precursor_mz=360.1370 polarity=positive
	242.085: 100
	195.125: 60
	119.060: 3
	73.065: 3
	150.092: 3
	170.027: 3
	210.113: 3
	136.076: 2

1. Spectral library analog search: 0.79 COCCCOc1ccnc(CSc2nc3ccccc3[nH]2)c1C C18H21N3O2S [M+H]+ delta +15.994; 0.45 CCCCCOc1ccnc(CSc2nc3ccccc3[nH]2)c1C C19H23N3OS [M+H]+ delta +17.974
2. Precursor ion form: [M+H]+
3. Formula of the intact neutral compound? C18H21N3O3S
4. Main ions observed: 242.085 C11H16NO3S+; 195.125 C11H17NO2+; 150.092 C9H12NO+; 119.060 C7H7N2+; 73.065 C4H9O+
5. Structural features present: methoxy; benzene ring; pyridine; imidazole
6. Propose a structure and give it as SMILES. c1cccc2nc([S+]([O-])Cc3nccc(OCCCOC)c3C)[nH]c12
7. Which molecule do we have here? Rabeprazole
8. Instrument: Orbitrap ID-X
9. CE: NCE 20
